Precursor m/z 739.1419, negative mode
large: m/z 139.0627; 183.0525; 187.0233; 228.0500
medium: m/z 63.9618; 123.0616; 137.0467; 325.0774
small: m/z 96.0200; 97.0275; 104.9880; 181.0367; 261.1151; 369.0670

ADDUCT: [2M-H]-
FORMULA: C14H15FN4O5S
FRAGMENTS: 228.0500 C10H11FNO2S-, 183.0525 C6H7N4O3-, 139.0627 C5H7N4O-
GROUPS: carboxylic acid, sulfonamide, benzene ring, aryl fluoride
SMILES: Cc1ccc(CS(=O)(=O)N2Cc3n[nH]c(=O)n3CC2C(=O)O)cc1F
INSTRUMENT: Bruker timsTOF Pro 2
COLLISION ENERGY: 60 eV
CCS: 247.6
